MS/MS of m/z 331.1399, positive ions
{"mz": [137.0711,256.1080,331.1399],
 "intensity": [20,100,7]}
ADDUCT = [M+H]+
FORMULA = C16H18N4O4
FRAGMENTS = 256.1080 C14H14N3O2+; 137.0711 C7H9N2O+
SMILES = c1cc(NC(=O)c2c(C)nn(C)c2C)ccc1C(=O)NCC(=O)O
INSTRUMENT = Orbitrap ID-X
COLLISION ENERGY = NCE 15
